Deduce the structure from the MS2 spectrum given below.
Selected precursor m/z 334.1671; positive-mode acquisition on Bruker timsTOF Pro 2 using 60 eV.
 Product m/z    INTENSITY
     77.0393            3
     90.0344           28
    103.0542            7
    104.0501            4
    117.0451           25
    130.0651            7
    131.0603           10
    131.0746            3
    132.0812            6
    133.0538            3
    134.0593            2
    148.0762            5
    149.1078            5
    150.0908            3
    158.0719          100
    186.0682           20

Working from [M+H]+: M = 334.1671 - 1.0073 = 333.1598 Da.
Formula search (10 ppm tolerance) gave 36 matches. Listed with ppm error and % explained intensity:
C16H20FN5O2 -0.8 ppm, 100%
C17H24N3O2P -2.4 ppm, 100%
C19H19N5O +2.6 ppm, 100%
C18H24ClN3O -2.9 ppm, 100%
C16H23N5OS -7.5 ppm, 100%
Equal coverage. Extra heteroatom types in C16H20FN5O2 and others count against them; C19H19N5O stands (+2.6 ppm, RDBE 13).
My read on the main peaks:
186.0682 C10H8N3O+, loss of C9H12N2
158.0719 C9H8N3+, loss of C10H12N2O
131.0603 C8H7N2+, loss of C11H13N3O
117.0451 C7H5N2+, loss of C12H15N3O
90.0344 C6H4N+, loss of C13H16N4O
Record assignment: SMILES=Cc1nnc(-c2ccc(C(=O)Nc3ccc4c(c3)N(C)CC4)cc2)[nH]1; formula=C19H19N5O
